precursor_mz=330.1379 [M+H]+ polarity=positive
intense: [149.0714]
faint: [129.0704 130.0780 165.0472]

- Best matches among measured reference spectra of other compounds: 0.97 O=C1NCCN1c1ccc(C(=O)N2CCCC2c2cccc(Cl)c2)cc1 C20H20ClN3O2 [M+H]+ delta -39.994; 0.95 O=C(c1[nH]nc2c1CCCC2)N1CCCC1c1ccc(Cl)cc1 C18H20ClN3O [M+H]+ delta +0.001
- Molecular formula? C18H20ClN3O
- Ion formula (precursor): C18H21ClN3O+
- Fragment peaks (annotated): 149.0714 C8H9N2O+; 130.0780 C10H10+
- Inferred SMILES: O=C(c1[nH]nc2c1CCCC2)N1CCCC1c1cccc(Cl)c1
- Which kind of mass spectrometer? Bruker timsTOF Pro 2
- Energy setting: 40 eV
- Collision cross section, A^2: 179.3
